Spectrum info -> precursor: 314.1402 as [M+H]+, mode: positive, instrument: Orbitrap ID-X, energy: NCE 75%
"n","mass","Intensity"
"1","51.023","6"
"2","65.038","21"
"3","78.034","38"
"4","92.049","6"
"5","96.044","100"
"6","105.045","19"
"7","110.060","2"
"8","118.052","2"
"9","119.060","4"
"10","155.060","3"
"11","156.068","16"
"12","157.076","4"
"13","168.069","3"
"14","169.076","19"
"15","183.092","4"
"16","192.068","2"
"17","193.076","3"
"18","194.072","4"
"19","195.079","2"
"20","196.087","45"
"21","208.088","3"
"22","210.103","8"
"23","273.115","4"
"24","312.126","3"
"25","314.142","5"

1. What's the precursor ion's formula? C19H16N5+
2. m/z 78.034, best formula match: C5H4N+
3. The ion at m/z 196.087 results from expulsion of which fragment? C7H6N2
4. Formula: C19H15N5
5. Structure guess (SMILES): c1ccc(-c2nc3c(c(-n4ccc5cnccc54)n2)CCC3)nc1
